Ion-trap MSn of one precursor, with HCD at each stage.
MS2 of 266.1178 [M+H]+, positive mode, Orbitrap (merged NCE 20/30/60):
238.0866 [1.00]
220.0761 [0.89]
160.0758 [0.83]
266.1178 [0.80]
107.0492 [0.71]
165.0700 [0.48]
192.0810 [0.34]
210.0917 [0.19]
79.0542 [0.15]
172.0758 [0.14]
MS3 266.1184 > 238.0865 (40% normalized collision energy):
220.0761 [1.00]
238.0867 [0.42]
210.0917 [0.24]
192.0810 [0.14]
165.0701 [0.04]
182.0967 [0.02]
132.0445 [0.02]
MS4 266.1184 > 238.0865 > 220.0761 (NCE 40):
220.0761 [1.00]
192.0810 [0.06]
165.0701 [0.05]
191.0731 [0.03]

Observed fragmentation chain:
C17H16NO2+ -(C2H4)-> C15H12NO2+ -(H2O)-> C15H10NO+
Q: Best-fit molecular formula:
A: C17H15NO2
Q: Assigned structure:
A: CCOc1ccccc1C=C1C(=O)Nc2ccccc21
